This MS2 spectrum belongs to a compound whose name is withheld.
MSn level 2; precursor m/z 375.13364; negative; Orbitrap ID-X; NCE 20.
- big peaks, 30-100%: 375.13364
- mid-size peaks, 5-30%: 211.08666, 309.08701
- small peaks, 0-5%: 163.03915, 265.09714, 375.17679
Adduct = [M-H]-
Formula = C22H20N2O4
Smiles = O=C(Nc1cccc(NC(=O)C2C3CC4OC(=O)C2C4C3)c1)c1ccccc1
